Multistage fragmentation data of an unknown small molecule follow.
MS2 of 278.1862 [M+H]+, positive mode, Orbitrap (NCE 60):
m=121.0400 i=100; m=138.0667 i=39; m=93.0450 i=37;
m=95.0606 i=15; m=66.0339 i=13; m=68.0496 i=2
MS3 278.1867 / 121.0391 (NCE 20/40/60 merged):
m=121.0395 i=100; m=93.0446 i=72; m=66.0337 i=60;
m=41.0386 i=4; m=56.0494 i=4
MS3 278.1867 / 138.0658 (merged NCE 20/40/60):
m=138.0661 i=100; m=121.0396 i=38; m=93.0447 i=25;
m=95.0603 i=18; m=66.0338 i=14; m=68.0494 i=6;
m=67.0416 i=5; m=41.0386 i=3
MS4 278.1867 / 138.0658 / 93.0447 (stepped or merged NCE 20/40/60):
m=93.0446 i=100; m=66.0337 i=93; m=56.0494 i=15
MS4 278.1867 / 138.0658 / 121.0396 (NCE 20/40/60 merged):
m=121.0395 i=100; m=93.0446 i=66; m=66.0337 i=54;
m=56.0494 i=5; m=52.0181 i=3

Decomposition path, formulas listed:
C15H24N3O2+, minus C9H19NO gives C6H5N2O+
C15H24N3O2+, minus C9H16O gives C6H8N3O+, minus CH3NO gives C5H5N2+
C15H24N3O2+, minus C9H16O gives C6H8N3O+, minus H3N gives C6H5N2O+
Which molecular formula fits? C15H23N3O2
Annotation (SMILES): Cc1nnccc1C(=O)NC1(CO)CCCCCCC1
